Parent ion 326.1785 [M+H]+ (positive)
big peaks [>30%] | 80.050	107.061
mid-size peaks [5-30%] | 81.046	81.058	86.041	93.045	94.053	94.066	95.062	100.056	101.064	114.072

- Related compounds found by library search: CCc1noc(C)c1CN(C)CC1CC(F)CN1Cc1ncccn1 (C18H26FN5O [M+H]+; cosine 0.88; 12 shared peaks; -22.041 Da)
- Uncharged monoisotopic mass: 325.1703
- Formulas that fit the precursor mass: C18H20FN5 (+2.9 ppm), C14H29Cl2N3O (+7.6 ppm), C16H30Cl2FN (-8.3 ppm), C13H23N7OS (+8.4 ppm); 25 CHNOPSFCl formulas within 10 ppm
- Which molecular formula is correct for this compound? C18H20FN5
- Fragment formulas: 114.072 C6H9FN+, 107.061 C6H7N2+, 101.064 C5H8FN+, 94.066 C6H8N+, 93.045 C5H5N2+, 86.041 C4H5FN+, 81.046 C4H5N2+, 80.050 C5H6N+
- Which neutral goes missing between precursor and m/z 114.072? C12H12N4
- Ring/double-bond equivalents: 11
- Molecular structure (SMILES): N#Cc1ccc(CNCC2CC(F)CN2Cc2ncccn2)cc1
- Instrument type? Bruker timsTOF Pro 2
- Collision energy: 60 eV
- Collision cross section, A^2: 177.9
